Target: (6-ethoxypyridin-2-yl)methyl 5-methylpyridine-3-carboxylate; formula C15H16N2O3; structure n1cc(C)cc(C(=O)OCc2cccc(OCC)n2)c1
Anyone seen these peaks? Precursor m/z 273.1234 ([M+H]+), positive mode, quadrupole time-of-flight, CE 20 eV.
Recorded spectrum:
80.050 81 C5H6N+
92.050 35 C6H6N+
93.070 33
108.045 47 C6H6NO+
108.081 21 C7H10N+
120.045 223 C7H6NO+
136.076 999 C8H10NO+
245.093 42 C13H13N2O3+
273.124 730 C15H17N2O3+
Ion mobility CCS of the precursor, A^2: 166.3
